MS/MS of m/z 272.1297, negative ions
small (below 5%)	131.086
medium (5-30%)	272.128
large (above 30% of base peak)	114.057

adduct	[M-H]-
candidate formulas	C9H19N7OS (-0.7 ppm), C16H19NO3 (+1.8 ppm), C11H19F4NO2 (+6.5 ppm); 13 CHNOPSFCl formulas within 10 ppm
formula	C16H19NO3
precursor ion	C16H18NO3-
smiles	O=C(O)C1CCN(C(=O)Cc2ccc3c(c2)CCC3)C1
name	1-[2-(2,3-dihydro-1H-inden-5-yl)acetyl]pyrrolidine-3-carboxylic acid
instrument	Bruker timsTOF Pro 2
collision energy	20 eV
ccs	181.3
